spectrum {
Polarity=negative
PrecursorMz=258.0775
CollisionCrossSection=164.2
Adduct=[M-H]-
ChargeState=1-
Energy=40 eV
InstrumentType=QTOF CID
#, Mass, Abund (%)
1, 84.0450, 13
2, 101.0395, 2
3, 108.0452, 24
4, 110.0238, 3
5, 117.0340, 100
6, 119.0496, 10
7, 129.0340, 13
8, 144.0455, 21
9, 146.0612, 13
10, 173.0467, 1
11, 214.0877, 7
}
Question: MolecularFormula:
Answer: C14H13NO4
Question: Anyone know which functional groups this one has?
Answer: carboxylic acid; amide; benzene ring; furan
Question: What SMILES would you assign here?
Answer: O=C(O)C1CC1C(=O)NCc1cc2ccccc2o1
